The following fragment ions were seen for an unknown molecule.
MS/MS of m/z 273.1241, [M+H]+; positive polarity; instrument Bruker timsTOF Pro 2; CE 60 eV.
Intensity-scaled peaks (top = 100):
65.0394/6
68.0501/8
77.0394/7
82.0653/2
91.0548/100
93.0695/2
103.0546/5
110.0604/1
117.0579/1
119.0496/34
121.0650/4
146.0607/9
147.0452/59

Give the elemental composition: C15H16N2O3
Which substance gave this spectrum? N-[(3,5-dimethyl-1,2-oxazol-4-yl)methyl]-2,3-dihydro-1-benzofuran-5-carboxamide
2D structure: Cc1noc(C)c1CNC(=O)c1ccc2c(c1)CCO2
